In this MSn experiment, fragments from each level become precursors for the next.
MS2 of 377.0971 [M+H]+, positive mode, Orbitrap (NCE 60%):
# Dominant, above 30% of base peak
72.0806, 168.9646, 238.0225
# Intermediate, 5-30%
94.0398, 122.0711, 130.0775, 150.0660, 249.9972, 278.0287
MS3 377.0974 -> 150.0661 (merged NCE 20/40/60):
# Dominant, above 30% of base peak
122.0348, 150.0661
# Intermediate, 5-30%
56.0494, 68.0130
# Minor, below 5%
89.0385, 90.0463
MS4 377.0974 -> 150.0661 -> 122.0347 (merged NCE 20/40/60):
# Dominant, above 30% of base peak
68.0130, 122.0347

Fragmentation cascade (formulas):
C17H22BrN4O+ -(C10H14BrN)-> C7H8N3O+ -(C2H4)-> C5H4N3O+
What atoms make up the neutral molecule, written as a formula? C17H21BrN4O. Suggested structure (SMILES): CCn1cc(NC(=O)C(c2ccc(Br)cc2)N2CCCC2)cn1.
